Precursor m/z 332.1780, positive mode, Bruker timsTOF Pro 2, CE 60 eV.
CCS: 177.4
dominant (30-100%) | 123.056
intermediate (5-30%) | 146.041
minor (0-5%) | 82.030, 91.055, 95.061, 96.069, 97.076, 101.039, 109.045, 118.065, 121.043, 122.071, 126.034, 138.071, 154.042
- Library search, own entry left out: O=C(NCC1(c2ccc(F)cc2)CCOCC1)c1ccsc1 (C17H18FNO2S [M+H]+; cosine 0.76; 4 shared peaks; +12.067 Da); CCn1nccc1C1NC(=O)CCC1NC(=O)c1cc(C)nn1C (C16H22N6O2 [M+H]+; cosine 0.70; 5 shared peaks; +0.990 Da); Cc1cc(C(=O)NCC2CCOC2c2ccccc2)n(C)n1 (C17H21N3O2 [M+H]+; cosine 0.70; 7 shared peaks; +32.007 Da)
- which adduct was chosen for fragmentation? [M+H]+
- Neutral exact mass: 331.1696
- Formula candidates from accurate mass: C18H22FN3O2 (+3.4 ppm), C15H26ClF4N (+5.2 ppm), C13H20F3N7 (-7.6 ppm); 36 CHNOPSFCl formulas within 10 ppm
- Which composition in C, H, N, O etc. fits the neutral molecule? C18H22FN3O2
- Major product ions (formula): 146.041 C9H5FN+
- What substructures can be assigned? amide, benzene ring, morpholine, pyrazole, aryl fluoride
- SMILES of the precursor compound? c1c(F)cccc1C1CN(C(=O)c2cnn(C)c2C)C(C)(C)CO1
- Name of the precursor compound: 4-(1,5-dimethyl-1H-pyrazole-4-carbonyl)-2-(3-fluorophenyl)-5,5-dimethylmorpholine
